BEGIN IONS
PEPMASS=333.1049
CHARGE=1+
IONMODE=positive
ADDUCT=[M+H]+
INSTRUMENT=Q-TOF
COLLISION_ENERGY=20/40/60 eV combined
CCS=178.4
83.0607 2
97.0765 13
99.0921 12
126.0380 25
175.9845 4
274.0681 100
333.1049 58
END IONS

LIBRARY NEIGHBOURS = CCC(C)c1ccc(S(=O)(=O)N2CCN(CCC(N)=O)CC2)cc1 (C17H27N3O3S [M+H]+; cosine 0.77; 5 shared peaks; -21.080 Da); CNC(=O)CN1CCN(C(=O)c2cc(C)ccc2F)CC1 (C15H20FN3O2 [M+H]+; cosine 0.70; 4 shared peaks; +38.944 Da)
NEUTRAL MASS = 332.0977
CANDIDATE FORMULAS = C12H20N4O3S2 (-0.2 ppm), C10H20ClF2N4O2P (-1.3 ppm), C13H21N2O4PS (+5.0 ppm); 82 CHNOPSFCl formulas within 10 ppm
FORMULA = C12H20N4O3S2
FRAGMENTS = 274.0681 C10H16N3O2S2+; 99.0921 C5H11N2+; 97.0765 C5H9N2+
SMILES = CNC(=O)CN1CCN(S(=O)(=O)c2sc(C)nc2C)CC1
